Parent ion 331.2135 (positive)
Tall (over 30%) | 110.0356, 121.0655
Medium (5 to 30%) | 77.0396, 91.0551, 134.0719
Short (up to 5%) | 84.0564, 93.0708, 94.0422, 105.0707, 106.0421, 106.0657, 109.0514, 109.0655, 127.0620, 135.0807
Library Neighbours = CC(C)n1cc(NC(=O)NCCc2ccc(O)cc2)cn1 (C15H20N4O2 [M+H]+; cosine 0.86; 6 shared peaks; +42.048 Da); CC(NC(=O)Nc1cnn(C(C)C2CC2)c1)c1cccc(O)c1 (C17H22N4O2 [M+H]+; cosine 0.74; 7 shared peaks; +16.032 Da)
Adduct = [M+H]+
Formula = C18H26N4O2
Precursor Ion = C18H27N4O2+
Diagnostic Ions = 121.0655 = methoxybenzyl, 91.0551 = benzyl/tropylium, 77.0396 = phenyl
Smiles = CC(C)(Cc1ccc(OC)cc1)NC(=O)c1cnn(C(C)C)c1N
Instrument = Bruker timsTOF Pro 2
Collision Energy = 60 eV
Ccs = 186.4
